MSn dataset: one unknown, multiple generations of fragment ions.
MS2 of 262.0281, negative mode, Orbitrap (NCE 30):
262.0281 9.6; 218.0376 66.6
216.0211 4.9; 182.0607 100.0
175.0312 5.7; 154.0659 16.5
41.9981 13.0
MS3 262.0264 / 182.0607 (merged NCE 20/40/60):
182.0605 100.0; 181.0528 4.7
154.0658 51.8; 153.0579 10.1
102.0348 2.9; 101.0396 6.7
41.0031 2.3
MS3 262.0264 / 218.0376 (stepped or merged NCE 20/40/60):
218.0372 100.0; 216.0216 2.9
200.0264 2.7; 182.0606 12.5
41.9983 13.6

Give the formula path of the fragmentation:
C13H9ClNO3-, minus CHClO2 gives C12H8NO-
C13H9ClNO3-, minus CO2 gives C12H9ClNO-
adduct: [M-H]-
formula: C13H10ClNO3
smiles: O=C(O)c1ccc(=O)n(Cc2ccccc2Cl)c1
